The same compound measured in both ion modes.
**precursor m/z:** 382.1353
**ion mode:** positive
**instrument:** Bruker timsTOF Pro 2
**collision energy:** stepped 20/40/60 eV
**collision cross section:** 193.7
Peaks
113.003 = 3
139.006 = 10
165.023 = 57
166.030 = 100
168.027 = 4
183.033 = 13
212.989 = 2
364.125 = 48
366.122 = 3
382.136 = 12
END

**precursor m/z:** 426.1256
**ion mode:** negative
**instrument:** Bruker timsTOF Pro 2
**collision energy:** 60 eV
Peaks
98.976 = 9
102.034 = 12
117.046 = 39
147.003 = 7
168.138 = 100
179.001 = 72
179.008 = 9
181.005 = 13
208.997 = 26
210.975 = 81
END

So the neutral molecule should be 381.1280 from 382.1353 as [M+H]+; 381.1274 from 426.1256 as [M+HCOO]-.
1. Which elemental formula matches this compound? C18H24ClN3O2S
2. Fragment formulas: from the [M+HCOO]- precursor, 210.975 C8H4ClN2OS-, 168.138 C10H18NO-, 147.003 C7H3N2S-, 117.046 C7H5N2-, 102.034 C7H4N-
3. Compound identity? 2-({6-chloroimidazo[1,2-a]pyridin-2-yl}methanesulfinyl)-N-(2,3-dimethylcyclohexyl)acetamide
4. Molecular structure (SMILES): CC1CCCC(NC(=O)CS(=O)Cc2cn3cc(Cl)ccc3n2)C1C
